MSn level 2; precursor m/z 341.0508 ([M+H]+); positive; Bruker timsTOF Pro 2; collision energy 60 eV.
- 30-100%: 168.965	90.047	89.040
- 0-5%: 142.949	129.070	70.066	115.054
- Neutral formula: C14H17BrN2O3
- Groups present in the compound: carboxylic acid, amide, tertiary amine, benzene ring, aryl bromide
- What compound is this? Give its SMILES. O=C(O)CNC(=O)CN(Cc1cccc(Br)c1)C1CC1
